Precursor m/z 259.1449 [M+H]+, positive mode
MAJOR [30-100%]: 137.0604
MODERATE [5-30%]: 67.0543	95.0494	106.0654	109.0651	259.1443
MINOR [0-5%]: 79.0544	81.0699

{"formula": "C15H18N2O2", "name": "2,4,5-trimethyl-N-[1-(pyridin-2-yl)ethyl]furan-3-carboxamide", "smiles": "Cc1oc(C)c(C(=O)NC(C)c2ccccn2)c1C", "instrument": "Bruker timsTOF Pro 2", "collision_energy": "stepped 20/40/60 eV", "ccs": "160.0"}
